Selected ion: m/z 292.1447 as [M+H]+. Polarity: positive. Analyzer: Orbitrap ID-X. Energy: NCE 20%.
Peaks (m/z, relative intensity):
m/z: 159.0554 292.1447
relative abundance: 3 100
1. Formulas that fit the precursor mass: C18H17N3O (+0.9 ppm), C10H18F5N3O (+1.4 ppm), C10H21N5O3S (+3.1 ppm), C7H20ClF2N7O (-4.0 ppm); 9 CHNOPSFCl formulas within 5 ppm
2. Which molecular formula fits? C18H17N3O
3. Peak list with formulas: 159.0554 C9H7N2O+
4. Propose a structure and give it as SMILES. Cn1cnc2cc(C(=O)N3CCc4ccccc4C3)ccc21
